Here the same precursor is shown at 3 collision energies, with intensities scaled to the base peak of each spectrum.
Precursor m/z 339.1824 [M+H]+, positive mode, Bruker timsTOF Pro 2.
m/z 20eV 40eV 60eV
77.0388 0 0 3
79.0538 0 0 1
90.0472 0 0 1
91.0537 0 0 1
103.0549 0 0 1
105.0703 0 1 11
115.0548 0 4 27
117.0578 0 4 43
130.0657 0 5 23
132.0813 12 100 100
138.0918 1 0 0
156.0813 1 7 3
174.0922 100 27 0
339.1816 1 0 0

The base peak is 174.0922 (C11H12NO+) when the collision energy is low and 132.0813 (C9H10N+) when it is high.
- State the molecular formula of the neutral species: C19H22N4O2
- SMILES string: C#CCCC1(CCC(=O)NC2CCN(C(C)=O)c3ccccc32)N=N1
